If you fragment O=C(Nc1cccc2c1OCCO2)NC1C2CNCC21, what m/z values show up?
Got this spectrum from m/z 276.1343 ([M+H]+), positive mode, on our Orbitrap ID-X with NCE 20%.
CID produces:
- low (below 5%): 152.071
- mid (5-30%): 247.108	164.071	125.071	99.092	82.065
- high (above 30% of base peak): 70.065
